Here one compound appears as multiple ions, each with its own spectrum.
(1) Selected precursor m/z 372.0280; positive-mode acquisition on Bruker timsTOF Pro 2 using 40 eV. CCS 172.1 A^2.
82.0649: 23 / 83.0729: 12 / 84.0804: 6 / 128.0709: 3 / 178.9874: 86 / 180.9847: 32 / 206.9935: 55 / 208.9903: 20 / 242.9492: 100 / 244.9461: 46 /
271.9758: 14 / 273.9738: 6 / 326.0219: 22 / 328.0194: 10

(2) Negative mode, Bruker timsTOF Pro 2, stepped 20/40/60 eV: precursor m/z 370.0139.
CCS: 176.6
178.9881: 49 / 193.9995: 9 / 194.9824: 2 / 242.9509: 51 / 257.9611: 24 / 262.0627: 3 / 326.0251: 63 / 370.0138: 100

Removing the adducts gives 371.0207 from 372.0280 as [M+H]+; 371.0212 from 370.0139 as [M-H]-.
Give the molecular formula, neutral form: C13H13ClF3NO4S
Assigned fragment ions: from the [M-H]- precursor, 326.0251 C12H12ClF3NO2S-, 257.9611 C7H4ClF3NO2S-, 242.9509 C7H3ClF3O2S-, 178.9881 C7H3ClF3-
Connectivity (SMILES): O=C(O)C1CCN(S(=O)(=O)c2ccc(Cl)c(C(F)(F)F)c2)CC1
